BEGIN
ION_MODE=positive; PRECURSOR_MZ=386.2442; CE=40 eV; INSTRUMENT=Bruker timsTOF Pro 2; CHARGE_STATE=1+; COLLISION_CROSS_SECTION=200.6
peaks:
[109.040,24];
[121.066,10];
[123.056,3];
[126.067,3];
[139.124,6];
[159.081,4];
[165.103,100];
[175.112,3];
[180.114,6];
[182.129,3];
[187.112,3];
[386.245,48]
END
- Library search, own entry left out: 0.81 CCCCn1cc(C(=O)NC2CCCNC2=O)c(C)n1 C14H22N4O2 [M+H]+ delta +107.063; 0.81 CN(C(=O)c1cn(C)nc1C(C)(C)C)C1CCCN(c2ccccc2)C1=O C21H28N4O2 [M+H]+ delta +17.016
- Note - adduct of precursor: [M+H]+
- Possible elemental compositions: C22H31N3O3 (+1.0 ppm), C19H35ClF3NO (+2.6 ppm), C18H35F3NO2P (+3.0 ppm), C20H28FN7 (-5.4 ppm); 43 CHNOPSFCl formulas within 10 ppm
- Molecular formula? C22H31N3O3
- Suggested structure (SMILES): COc1ccc(C2(CNC(=O)c3cn(C)nc3C(C)(C)C)CCOCC2)cc1
